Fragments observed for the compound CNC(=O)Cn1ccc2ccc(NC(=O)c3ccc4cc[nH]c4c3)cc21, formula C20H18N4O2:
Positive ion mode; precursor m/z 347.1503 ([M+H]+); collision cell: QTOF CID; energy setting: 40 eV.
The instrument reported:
116.050 236
118.066 83
144.045 999
145.077 152
171.056 37
202.098 44
221.071 92
288.113 100
Collision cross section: 186.2
